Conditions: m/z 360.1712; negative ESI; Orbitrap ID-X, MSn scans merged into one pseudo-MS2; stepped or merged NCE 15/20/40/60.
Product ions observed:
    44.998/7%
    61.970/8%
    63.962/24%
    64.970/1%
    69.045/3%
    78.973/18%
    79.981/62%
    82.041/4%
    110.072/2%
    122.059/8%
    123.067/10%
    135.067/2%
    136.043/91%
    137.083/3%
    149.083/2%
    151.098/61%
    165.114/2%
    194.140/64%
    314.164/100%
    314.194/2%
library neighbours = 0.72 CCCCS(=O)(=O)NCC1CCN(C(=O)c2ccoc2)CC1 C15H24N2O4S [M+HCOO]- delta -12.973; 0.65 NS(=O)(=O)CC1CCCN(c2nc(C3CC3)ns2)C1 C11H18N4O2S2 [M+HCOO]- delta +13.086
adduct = [M+HCOO]-
neutral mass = 315.1729
candidate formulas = C13H25N5O2S (+0.3 ppm), C12H27ClFN3O3 (+1.6 ppm), C8H26ClN9S (+3.0 ppm), C8H20F3N9O (-4.1 ppm); 10 CHNOPSFCl formulas within 5 ppm
formula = C13H25N5O2S
smiles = CCCCS(=O)(=O)NCCNc1cc(NCC)nc(C)n1
